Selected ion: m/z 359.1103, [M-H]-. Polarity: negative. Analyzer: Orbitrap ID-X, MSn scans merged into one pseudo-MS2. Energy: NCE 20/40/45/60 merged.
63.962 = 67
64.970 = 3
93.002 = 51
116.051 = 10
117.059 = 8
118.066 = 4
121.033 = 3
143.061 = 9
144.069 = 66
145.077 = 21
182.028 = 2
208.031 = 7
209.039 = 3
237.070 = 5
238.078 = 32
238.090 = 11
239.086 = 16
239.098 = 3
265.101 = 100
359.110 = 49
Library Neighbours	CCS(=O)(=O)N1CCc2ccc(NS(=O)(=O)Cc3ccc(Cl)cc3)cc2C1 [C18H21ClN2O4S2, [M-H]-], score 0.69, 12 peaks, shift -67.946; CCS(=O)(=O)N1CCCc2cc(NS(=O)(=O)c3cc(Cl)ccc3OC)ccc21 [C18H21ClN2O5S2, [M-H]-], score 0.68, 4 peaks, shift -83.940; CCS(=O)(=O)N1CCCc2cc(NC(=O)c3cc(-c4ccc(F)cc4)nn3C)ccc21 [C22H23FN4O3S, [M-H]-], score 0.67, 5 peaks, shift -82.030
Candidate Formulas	C15H24N2O4S2 (-0.5 ppm), C17H23Cl2FN2O (+1.2 ppm), C15H27ClF2OS2 (+4.4 ppm); 50 CHNOPSFCl formulas within 5 ppm
Formula	C15H24N2O4S2
Fragments	265.101 C13H17N2O2S-, 239.086 C11H15N2O2S-, 238.090 C12H16NO2S-, 238.078 C11H14N2O2S-, 145.077 C9H9N2-, 144.069 C9H8N2-, 93.002 C2H5O2S-, 63.962 O2S-
Smiles	CCS(=O)(=O)N1CCc2ccc(NS(=O)(=O)CC(C)C)cc2C1
